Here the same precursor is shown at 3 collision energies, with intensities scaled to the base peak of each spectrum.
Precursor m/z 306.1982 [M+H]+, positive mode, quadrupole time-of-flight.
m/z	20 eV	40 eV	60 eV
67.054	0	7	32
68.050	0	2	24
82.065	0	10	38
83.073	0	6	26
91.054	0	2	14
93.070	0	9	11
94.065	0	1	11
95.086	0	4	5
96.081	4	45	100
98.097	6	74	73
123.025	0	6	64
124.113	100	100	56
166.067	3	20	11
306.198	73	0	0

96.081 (C6H10N+) becomes the base peak at high energy, while 124.113 (C8H14N+) holds that role at low energy.
{"fragments": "166.067 C9H9FNO+; 124.113 C8H14N+; 123.025 C7H4FO+; 98.097 C6H12N+; 96.081 C6H10N+; 94.065 C6H8N+; 93.070 C7H9+; 91.054 C7H7+", "formula": "C17H24FN3O", "smiles": "CN1C2CCC1CC(NCCNC(=O)c1ccccc1F)C2", "name": "2-fluoro-N-[2-({8-methyl-8-azabicyclo[3.2.1]octan-3-yl}amino)ethyl]benzamide"}
